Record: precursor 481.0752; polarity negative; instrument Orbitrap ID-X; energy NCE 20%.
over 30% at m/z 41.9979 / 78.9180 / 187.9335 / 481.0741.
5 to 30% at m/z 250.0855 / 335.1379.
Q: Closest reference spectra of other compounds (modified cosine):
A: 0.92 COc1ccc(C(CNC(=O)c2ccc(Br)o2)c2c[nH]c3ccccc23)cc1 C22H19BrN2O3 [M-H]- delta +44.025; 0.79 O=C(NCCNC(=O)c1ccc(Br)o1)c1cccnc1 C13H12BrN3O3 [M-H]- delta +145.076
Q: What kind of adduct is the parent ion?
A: [M-H]-
Q: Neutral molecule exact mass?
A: 482.0841
Q: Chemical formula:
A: C24H23BrN2O4
Q: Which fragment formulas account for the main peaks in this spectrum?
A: 335.1379 C20H19N2O3-; 250.0855 C16H12NO2-; 187.9335 C5H3BrNO2-; 78.9180 Br-; 41.9979 CNO-
Q: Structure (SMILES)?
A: CCOc1ccc(C(CNC(=O)c2ccc(Br)o2)c2c[nH]c3ccccc23)cc1OC
